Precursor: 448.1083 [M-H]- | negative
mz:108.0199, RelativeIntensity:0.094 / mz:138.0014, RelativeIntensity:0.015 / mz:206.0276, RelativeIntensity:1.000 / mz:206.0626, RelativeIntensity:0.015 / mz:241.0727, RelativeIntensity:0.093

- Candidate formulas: C20H21F2N5OS2 (0.0 ppm), C22H19N5O4S (-0.4 ppm), C11H19ClF3N9O5 (+1.3 ppm), C15H22F3NO11 (+2.4 ppm), C19H25F2NO5S2 (+3.0 ppm); 140 CHNOPSFCl formulas within 5 ppm
- Molecular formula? C22H19N5O4S
- What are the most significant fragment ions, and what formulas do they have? 241.0727 C12H9N4O2-, 206.0276 C10H8NO2S-, 108.0199 C4H2N3O-
- Deduced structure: Cc1cc(NC(=O)c2ccco2)sc1C(=O)NC(C(=O)Nc1cn[nH]c1)c1ccccc1
- Which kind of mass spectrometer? Orbitrap ID-X
- Energy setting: NCE 30
